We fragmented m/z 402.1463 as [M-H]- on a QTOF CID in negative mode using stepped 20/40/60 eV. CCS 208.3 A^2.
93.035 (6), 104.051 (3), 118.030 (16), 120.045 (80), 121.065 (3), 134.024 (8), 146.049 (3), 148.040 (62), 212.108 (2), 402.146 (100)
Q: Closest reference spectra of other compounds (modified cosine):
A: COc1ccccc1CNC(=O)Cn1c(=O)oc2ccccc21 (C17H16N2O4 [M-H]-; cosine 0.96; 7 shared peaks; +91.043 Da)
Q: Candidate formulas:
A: C23H21N3O4 (+0.9 ppm), C19H25F3NO3P (+2.9 ppm), C18H22ClN7O2 (+3.0 ppm), C16H26N3O7P (+6.8 ppm); 126 CHNOPSFCl formulas within 10 ppm
Q: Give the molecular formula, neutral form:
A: C23H21N3O4
Q: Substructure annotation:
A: amide, benzene ring, pyridine
Q: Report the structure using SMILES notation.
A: Cc1ccc(C)c(Oc2ccc(CNC(=O)Cn3c(=O)oc4ccccc43)cn2)c1
